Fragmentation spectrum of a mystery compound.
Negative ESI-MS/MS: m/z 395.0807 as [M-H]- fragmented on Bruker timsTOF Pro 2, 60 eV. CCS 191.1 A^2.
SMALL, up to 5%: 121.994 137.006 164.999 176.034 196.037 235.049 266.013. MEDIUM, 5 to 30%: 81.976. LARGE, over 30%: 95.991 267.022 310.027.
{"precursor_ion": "C17H14F3N4O2S-", "fragments": "310.027 C13H7F3N3OS-", "formula": "C17H15F3N4O2S", "groups": "amide; benzene ring; pyrimidine; trifluoromethyl", "smiles": "CCCNC(=O)Cc1nc2c(-c3cccc(C(F)(F)F)c3)nsc2c(=O)[nH]1"}
